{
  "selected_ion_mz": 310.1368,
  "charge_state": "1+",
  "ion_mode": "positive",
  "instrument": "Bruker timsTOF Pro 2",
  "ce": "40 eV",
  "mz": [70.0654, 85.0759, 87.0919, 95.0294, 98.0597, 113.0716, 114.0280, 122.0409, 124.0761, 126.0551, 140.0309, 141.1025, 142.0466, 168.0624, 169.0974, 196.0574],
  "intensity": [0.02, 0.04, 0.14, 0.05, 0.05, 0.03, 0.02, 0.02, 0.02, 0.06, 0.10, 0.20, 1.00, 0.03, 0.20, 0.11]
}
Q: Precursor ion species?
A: [M+H]+
Q: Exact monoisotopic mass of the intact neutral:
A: 309.1289
Q: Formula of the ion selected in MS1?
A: C15H18F2N3O2+
Q: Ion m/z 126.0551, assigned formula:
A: C6H8NO2+
Q: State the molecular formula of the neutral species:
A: C15H17F2N3O2
Q: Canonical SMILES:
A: O=C(C1CC(=O)N(c2ccc(F)cc2F)C1)N1CCNCC1
